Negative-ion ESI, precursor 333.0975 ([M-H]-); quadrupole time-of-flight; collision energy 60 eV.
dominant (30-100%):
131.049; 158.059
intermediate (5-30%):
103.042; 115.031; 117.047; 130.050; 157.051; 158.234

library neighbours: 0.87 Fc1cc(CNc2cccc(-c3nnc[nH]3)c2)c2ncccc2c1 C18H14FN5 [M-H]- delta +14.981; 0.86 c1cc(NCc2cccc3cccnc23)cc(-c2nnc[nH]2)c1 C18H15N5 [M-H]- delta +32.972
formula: C16H13F3N4O
precursor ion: C16H12F3N4O-
fragments: 157.051 C8H5N4-
smiles: FC(F)(F)Oc1cccc(CNc2cccc(-c3nnc[nH]3)c2)c1
